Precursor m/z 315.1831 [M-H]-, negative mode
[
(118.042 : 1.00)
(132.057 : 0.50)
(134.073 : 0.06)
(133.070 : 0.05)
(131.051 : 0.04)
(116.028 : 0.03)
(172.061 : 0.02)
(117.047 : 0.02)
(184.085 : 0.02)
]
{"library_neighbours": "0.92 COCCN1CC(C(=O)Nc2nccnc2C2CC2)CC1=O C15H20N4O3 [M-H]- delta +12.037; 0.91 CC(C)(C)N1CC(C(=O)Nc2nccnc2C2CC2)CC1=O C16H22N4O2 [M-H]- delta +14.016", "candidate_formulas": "C8H26FN8O2P (+1.1 ppm), C17H24N4O2 (+1.4 ppm), C12H25ClN8 (+4.1 ppm), C15H23F3N4 (+9.2 ppm); 19 CHNOPSFCl formulas within 10 ppm", "formula": "C17H24N4O2", "precursor_ion": "C17H23N4O2-", "fragments": "134.073 C7H8N3-; 132.057 C7H6N3-; 118.042 C6H4N3-", "rdbe": "8", "smiles": "CCC(CC)N1CC(C(=O)Nc2nccnc2C2CC2)CC1=O", "instrument": "Bruker timsTOF Pro 2", "collision_energy": "60 eV", "ccs": "182.2"}
